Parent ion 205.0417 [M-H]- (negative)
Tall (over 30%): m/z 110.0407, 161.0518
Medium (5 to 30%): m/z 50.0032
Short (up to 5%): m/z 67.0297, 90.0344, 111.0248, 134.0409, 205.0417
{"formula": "C10H7FN2O2", "fragments": "161.0518 C9H6FN2-; 67.0297 C3H3N2-; 50.0032 C3N-", "smiles": "O=C(O)c1cc(F)ccc1-n1ccnc1", "name": "5-fluoro-2-(1H-imidazol-1-yl)benzoic acid", "instrument": "Orbitrap ID-X", "collision_energy": "stepped or merged NCE 15/20/60"}
